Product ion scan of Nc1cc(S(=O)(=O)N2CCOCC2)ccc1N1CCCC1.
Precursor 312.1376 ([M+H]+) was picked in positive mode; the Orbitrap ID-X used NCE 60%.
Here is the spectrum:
Product m/z	118.052	119.060	160.099	161.107	162.115	177.102	194.105	310.122
RA	0.43	0.73	0.16	0.31	1.00	0.22	0.18	0.15
ion	C7H6N2+	C7H7N2+	C10H12N2+	C10H13N2+	C10H14N2+	-	-	-
